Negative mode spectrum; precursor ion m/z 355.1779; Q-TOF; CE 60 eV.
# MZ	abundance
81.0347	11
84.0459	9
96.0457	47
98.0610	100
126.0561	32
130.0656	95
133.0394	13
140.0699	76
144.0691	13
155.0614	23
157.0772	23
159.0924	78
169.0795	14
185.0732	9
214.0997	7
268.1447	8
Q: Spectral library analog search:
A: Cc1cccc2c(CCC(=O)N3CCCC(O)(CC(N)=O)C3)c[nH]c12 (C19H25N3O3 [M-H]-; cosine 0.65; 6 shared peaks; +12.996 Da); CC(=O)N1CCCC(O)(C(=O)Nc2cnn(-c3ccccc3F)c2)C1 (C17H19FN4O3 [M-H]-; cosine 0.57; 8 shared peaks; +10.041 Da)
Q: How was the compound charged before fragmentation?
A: [M-H]-
Q: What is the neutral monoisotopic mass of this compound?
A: 356.1848
Q: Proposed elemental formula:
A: C19H24N4O3
Q: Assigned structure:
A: Cc1ccc(-n2cc(NC(=O)C3(O)CCCN(C(C)=O)C3)cn2)c(C)c1
